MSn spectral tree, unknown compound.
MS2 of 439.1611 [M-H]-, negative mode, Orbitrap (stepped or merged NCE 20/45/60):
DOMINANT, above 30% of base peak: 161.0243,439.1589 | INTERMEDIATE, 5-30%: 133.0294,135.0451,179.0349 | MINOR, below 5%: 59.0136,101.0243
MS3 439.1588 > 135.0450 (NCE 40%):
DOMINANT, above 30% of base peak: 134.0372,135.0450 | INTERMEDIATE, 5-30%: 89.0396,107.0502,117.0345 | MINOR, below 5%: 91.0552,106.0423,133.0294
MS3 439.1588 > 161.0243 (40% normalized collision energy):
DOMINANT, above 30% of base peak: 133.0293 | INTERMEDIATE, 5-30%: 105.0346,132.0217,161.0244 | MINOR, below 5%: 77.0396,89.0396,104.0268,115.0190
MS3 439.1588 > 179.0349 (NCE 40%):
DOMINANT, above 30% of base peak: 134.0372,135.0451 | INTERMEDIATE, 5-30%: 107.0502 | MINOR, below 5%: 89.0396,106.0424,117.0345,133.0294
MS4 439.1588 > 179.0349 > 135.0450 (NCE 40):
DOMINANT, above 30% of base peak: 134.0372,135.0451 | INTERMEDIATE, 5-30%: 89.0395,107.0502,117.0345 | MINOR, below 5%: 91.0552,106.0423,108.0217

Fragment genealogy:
C21H27O10- -(C13H20O8)-> C8H7O2-
C21H27O10- -(C12H22O7)-> C9H5O3-
C21H27O10- -(C12H20O6)-> C9H7O4- -(CO2)-> C8H7O2-
1. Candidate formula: C21H28O10
2. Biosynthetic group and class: Shikimates and Phenylpropanoids; Phenylpropanoids (C6-C3)
3. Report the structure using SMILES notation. C1CCCC(O)C1OC1OC(CO)C(O)C(O)C1OC(=O)C=Cc1ccc(O)c(O)c1
4. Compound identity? Grandidentoside
5. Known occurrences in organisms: Populus grandidentata
